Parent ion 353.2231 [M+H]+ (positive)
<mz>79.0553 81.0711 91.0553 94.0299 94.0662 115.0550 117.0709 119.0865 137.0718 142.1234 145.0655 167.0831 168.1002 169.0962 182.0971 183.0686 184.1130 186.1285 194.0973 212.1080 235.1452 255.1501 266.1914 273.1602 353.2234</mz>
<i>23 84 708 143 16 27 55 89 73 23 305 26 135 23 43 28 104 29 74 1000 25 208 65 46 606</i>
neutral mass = 352.2151
candidate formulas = C22H28N2O2 (+2.1 ppm), C12H26F2N8O2 (+3.3 ppm), C18H34ClFO3 (-6.3 ppm), C19H32N2O2S (-7.5 ppm); 31 CHNOPSFCl formulas within 10 ppm
formula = C22H28N2O2
diagnostic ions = 91.0553 = benzyl/tropylium
smiles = CC(Cc1ccccc1)n1cccc1C(=O)N1CCOCC12CCCC2
instrument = Bruker timsTOF Pro 2
collision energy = stepped 20/40/60 eV
ccs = 179.7
